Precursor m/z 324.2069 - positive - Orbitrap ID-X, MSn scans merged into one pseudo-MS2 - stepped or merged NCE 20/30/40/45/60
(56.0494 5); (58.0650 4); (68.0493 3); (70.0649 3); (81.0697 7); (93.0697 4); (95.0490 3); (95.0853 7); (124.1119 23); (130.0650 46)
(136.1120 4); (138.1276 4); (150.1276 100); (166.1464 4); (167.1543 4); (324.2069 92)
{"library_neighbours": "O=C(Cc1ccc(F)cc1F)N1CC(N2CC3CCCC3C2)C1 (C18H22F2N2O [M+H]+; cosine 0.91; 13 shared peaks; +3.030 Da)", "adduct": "[M+H]+", "formula": "C20H25N3O", "fragments": "150.1276 C10H16N+; 130.0650 C9H8N+; 124.1119 C8H14N+", "groups": "amide, tertiary amine, benzene ring, indole, pyrrolidine", "smiles": "O=C(Cc1c[nH]c2ccccc12)N1CC(N2CC3CCCC3C2)C1", "name": "2-(1H-indol-3-yl)-1-(3-{octahydrocyclopenta[c]pyrrol-2-yl}azetidin-1-yl)ethan-1-one"}
